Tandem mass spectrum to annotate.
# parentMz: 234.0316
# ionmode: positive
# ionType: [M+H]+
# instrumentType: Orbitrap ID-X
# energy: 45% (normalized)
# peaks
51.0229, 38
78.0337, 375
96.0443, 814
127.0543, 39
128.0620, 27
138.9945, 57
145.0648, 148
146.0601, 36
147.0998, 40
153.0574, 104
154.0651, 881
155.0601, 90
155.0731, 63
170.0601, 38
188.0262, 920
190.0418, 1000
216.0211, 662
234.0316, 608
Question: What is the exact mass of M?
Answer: 233.0244
Question: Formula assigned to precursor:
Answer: C12H9ClNO2+
Question: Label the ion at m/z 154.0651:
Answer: C11H8N+
Question: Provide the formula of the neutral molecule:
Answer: C12H8ClNO2
Question: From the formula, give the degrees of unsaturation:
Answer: 9
Question: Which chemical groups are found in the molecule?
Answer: carboxylic acid, benzene ring, pyridine, aryl chloride
Question: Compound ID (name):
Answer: 2-chloro-5-(pyridin-2-yl)benzoic acid
Question: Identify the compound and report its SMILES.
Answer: O=C(O)c1cc(-c2ccccn2)ccc1Cl
